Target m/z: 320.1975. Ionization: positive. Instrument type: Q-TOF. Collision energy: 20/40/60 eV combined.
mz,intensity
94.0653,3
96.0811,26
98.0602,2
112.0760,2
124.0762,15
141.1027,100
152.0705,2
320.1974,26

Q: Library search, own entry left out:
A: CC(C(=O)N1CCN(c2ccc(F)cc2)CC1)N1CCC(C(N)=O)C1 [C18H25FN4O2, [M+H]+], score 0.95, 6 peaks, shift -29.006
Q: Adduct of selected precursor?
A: [M+H]+
Q: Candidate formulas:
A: C17H25N3O3 (+2.0 ppm), C15H22FN7 (-5.8 ppm), C14H29N3O3S (-8.6 ppm); 16 CHNOPSFCl formulas within 10 ppm
Q: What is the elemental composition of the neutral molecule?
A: C17H25N3O3
Q: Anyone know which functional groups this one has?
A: amide, methoxy, tertiary amine, benzene ring, pyrrolidine
Q: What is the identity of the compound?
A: 1-(1-{[2-(4-methoxyphenyl)ethyl]carbamoyl}ethyl)pyrrolidine-3-carboxamide
Q: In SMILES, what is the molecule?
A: N1(C(C)C(=O)NCCc2ccc(OC)cc2)CCC(C(N)=O)C1
